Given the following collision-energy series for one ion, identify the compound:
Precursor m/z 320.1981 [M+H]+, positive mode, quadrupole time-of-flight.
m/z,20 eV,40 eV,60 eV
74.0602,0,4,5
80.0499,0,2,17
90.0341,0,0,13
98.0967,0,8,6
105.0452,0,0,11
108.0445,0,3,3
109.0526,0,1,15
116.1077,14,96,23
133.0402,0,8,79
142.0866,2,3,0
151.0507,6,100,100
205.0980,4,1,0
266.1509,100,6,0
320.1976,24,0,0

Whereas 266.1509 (C13H20N3O3+) is the most intense fragment under gentle conditions, 151.0507 (C7H7N2O2+) prevails under harsh ones.
Assign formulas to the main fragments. 266.1509 C13H20N3O3+, 151.0507 C7H7N2O2+, 133.0402 C7H5N2O+, 116.1077 C6H14NO+, 109.0526 C6H7NO+, 105.0452 C6H5N2+, 90.0341 C6H4N+, 80.0499 C5H6N+. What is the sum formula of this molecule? C17H25N3O3. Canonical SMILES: CCC1CN(C(=O)NCc2ccnc(OCC3CC3)c2)CCO1.
